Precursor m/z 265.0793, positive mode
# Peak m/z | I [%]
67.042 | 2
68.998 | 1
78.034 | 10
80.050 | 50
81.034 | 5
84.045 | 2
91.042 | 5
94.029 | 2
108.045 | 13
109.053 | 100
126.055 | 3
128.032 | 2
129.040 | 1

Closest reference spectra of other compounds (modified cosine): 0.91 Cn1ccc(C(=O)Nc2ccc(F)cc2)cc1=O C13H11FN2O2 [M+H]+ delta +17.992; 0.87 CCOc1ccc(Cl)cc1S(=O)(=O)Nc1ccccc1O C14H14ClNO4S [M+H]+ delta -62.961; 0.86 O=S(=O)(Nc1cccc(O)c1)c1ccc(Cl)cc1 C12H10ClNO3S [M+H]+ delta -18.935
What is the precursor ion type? [M+H]+
Empirical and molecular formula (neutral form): C13H10F2N2O2
Peak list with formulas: 109.053 C6H7NO+; 108.045 C6H6NO+; 80.050 C5H6N+
Which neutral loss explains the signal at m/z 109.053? C7H4F2NO
Structure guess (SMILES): Cn1ccc(C(=O)Nc2ccc(F)c(F)c2)cc1=O
MS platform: Bruker timsTOF Pro 2
Which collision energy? 60 eV
Collision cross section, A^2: 161.4
